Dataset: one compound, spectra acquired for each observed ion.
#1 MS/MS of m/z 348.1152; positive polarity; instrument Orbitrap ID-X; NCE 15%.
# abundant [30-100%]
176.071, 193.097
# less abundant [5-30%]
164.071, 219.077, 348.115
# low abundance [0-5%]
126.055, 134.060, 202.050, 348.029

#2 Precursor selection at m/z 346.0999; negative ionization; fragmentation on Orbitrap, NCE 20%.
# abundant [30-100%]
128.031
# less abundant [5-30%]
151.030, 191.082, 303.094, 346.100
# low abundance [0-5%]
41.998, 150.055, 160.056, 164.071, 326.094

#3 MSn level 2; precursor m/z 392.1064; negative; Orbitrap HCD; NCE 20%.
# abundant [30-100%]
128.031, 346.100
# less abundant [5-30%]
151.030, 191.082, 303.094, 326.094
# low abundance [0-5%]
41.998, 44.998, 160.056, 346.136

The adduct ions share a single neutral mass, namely 347.1079 from 348.1152 as [M+H]+, 347.1072 from 346.0999 as [M-H]-, 347.1082 from 392.1064 as [M+HCOO]-.
{"formula": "C17H15F2N3O3", "fragments": "from the [M-H]- precursor, 326.094 C17H13FN3O3-; 191.082 C10H11N2O2-; 150.055 C8H8NO2-; 128.031 C6H4F2N-; 41.998 CNO-", "smiles": "Cc1noc(C)c1-c1ccc(CNC(=O)Nc2c(F)cccc2F)o1"}
